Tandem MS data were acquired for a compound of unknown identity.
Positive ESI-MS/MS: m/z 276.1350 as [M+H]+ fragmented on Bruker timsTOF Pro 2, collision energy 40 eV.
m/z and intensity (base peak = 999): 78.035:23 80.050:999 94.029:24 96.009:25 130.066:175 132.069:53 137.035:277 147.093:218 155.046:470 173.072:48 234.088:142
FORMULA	C14H17N3O3
SMILES	CC1=C(C(=O)OC(C)C)C(c2cccnc2)NC(=O)N1
NAME	propan-2-yl 6-methyl-2-oxo-4-(pyridin-3-yl)-1,2,3,4-tetrahydropyrimidine-5-carboxylate
